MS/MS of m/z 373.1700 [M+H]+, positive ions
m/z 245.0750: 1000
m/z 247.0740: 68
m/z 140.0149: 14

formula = C19H24N4O2S
fragments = 245.0750 C13H13N2OS+
groups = amide, tertiary amine, benzene ring, piperazine, thiazole
smiles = CC(=O)N1CCN(Cc2ccc(NC(=O)c3nc(C)sc3C)cc2)CC1
instrument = Bruker timsTOF Pro 2
collision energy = 20 eV
ccs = 185.8
